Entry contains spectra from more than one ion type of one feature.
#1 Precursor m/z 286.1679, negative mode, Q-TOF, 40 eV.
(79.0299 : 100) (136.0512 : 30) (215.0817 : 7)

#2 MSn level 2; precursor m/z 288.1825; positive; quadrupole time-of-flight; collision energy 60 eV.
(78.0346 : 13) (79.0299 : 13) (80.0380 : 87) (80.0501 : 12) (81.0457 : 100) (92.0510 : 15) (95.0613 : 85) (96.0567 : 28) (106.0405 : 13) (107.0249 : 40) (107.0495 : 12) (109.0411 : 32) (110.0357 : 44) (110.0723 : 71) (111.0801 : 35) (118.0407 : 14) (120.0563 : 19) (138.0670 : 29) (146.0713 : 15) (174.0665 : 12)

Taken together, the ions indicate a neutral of 287.1752 from 286.1679 as [M-H]-; 287.1752 from 288.1825 as [M+H]+.
{"formula": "C15H21N5O", "fragments": "from the [M-H]- precursor, 215.0817 C10H9N5O-; 136.0512 C6H6N3O-; 79.0299 C4H3N2-", "name": "N-[5-ethyl-1-(3-methylbutyl)-1H-pyrazol-4-yl]pyridazine-4-carboxamide", "smiles": "CCc1c(NC(=O)c2ccnnc2)cnn1CCC(C)C"}
